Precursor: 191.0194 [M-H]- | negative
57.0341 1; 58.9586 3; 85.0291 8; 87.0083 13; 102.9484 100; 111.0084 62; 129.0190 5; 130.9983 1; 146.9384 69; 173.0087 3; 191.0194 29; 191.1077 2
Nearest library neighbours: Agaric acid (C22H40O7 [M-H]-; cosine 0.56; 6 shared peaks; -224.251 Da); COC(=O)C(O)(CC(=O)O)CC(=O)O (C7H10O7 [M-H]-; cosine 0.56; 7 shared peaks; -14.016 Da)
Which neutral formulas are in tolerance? C7H7ClF2N2 (+0.5 ppm), C6H8O7 (-1.7 ppm), C5H3F3N4O (+4.1 ppm)
Molecular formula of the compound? C6H8O7
Which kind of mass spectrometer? Orbitrap ID-X
Which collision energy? NCE 15%
